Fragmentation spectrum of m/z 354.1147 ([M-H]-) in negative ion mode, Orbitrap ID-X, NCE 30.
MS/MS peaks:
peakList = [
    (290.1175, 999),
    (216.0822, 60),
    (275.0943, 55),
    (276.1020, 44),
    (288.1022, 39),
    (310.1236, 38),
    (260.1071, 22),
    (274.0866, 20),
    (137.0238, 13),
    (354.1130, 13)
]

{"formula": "C20H18FNO4", "name": "Vidofludimus", "smiles": "COc1cccc(-c2ccc(NC(=O)C3=C(C(=O)O)CCC3)c(F)c2)c1"}
